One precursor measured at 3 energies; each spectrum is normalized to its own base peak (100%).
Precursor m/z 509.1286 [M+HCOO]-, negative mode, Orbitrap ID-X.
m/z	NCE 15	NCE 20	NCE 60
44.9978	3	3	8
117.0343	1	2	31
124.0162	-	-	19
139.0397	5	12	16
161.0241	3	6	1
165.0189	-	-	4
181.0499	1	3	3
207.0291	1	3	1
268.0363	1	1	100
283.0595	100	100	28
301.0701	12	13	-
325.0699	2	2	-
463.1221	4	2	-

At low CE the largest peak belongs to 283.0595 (C16H11O5-); by high CE, 268.0363 (C15H8O5-) is largest.
Question: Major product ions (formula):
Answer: 301.0701 C16H13O6-; 283.0595 C16H11O5-; 268.0363 C15H8O5-; 139.0397 C7H7O3-; 124.0162 C6H4O3-; 117.0343 C8H5O-
Question: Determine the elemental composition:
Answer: C22H24O11
Question: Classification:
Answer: Carbohydrates and carbohydrate conjugates
Question: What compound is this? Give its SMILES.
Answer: COc1cc(O)c2c(=O)cc(C3(O)C=CC(OC4OC(CO)C(O)C(O)C4O)C=C3)oc2c1
